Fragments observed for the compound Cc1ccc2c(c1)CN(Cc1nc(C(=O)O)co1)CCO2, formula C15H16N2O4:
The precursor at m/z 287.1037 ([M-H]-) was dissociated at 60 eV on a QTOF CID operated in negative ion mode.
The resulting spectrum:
65.999 / 2 (C3NO-)
82.030 / 46 (C4H4NO-)
93.046 / 3 (C5H5N2-)
94.030 / 3 (C5H4NO-)
96.033 / 3 (C4H4N2O-)
97.040 / 100 (C4H5N2O-)
107.050 / 11 (C7H7O-)
109.040 / 4 (C5H5N2O-)
121.066 / 16 (C8H9O-)
124.056 / 3
130.068 / 2 (C9H8N-)
132.058 / 3 (C9H8O-)
158.061 / 4 (C10H8NO-)
